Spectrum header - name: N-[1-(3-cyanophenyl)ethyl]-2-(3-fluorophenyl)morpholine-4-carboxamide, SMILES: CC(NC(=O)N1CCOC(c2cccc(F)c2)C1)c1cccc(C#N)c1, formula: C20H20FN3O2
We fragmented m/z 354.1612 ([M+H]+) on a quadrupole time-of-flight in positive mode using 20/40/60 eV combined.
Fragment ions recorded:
+++ (over 30%)	182.0987 [C10H13FNO+]
++ (5 to 30%)	103.0553; 109.0458 [C7H6F+]; 130.0663; 138.0722 [C8H9FN+]; 164.0881 [C10H11FN+]; 225.1044 [C11H14FN2O2+]; 354.1622 [C20H21FN3O2+]
Ion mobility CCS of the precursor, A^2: 186.1
